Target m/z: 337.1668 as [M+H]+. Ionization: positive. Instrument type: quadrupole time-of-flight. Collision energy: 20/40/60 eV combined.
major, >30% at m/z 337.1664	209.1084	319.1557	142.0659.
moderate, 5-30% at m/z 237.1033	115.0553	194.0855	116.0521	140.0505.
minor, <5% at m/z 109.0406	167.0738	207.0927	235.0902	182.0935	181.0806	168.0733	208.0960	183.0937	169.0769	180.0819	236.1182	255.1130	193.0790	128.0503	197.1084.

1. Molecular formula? C19H20N4O2
2. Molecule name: {2-[3-(3-cyclopropyl-1,2,4-oxadiazol-5-yl)pyrrolidin-1-yl]quinolin-3-yl}methanol
3. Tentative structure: OCc1cc2ccccc2nc1N1CCC(c2nc(C3CC3)no2)C1
